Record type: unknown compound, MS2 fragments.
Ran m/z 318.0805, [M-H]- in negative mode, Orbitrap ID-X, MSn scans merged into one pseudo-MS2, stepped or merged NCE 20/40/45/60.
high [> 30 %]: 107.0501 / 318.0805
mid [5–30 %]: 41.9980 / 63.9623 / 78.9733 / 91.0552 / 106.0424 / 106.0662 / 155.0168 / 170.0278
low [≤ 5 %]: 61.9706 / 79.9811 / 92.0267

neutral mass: 319.0878
precursor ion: C16H16NO4S-
fragments: 170.0278 C7H8NO2S-, 155.0168 C7H7O2S-, 107.0501 C7H7O-, 106.0662 C7H8N-, 106.0424 C7H6O-, 91.0552 C7H7-, 63.9623 O2S-, 41.9980 CNO-
diagnostic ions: 41.9980 = cyanate
formula: C16H17NO4S
rdbe: 9
groups: amide, sulfonamide, benzene ring
smiles: c1cc(S(=O)(=O)NC(=O)COc2ccccc2C)ccc1C
name: 4-methyl-N-[(2-methylphenoxy)acetyl]benzenesulfonamide
